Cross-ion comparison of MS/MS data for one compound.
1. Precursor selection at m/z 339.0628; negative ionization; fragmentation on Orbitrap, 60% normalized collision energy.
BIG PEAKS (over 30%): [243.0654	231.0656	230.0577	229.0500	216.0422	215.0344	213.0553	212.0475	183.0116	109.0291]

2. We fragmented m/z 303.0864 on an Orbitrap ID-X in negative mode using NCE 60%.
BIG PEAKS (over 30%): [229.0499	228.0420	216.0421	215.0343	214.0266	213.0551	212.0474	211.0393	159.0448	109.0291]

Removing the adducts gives 304.0934 from 339.0628 as [M+Cl]-, 304.0937 from 303.0864 as [M-H]-.
Q: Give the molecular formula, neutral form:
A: C16H16O6
Q: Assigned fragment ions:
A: from the [M+Cl]- precursor, 231.0656 C13H11O4-, 230.0577 C13H10O4-, 229.0500 C13H9O4-, 215.0344 C12H7O4-, 213.0553 C13H9O3-
Q: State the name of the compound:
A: (R)-7-(Hydroxymethyl)-7,8-dihydro-6H-dibenzo[b,d]oxocine-3,7,10,11-tetraol
Q: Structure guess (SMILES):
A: OCC1(O)COc2cc(O)ccc2-c2cc(O)c(O)cc2C1
